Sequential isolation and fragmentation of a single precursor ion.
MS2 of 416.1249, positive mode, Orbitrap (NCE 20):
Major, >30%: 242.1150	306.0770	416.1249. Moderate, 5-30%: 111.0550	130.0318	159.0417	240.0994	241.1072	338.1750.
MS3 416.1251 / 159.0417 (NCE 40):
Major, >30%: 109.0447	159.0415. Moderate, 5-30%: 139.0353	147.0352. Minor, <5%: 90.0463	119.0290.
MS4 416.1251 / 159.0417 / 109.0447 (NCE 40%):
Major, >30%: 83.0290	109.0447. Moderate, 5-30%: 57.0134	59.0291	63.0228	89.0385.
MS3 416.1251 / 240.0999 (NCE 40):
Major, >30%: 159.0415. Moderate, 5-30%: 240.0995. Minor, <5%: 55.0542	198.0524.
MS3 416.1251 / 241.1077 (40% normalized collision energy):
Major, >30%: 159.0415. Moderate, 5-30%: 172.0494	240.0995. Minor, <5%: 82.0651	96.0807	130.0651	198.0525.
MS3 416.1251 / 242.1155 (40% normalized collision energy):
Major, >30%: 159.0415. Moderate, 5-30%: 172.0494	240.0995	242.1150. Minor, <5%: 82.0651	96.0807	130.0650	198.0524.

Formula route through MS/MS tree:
C18H21F3N3O3S+, minus C10H15N3O3S gives C8H6F3+, minus CF2 gives C7H6F+
1. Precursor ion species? [M+H]+
2. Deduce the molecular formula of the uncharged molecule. C18H20F3N3O3S
3. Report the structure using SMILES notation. Cc1ccc(OCC2CCN(S(=O)(=O)Cc3cccc(C(F)(F)F)c3)C2)nn1
